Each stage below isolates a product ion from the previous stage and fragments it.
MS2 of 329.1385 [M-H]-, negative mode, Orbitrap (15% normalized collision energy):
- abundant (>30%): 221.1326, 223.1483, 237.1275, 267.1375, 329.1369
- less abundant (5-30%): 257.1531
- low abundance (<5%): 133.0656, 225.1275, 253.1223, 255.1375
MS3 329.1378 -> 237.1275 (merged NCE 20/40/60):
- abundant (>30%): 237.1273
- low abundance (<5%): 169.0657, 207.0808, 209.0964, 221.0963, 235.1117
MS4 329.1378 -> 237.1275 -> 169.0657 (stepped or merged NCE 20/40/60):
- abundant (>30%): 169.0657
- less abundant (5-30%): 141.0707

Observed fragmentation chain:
C19H21O5- -(C2H4O4)-> C17H17O- -(C5H8)-> C12H9O-
Question: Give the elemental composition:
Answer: C19H22O5
Question: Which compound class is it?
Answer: Terpene lactones
Question: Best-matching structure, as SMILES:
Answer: C=C1CC23CC1CCC2C1=CC2OC(=O)C(C)(C2O)C1C3C(=O)O
Question: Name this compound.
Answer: 13-Deoxy-Isogibberellic acid
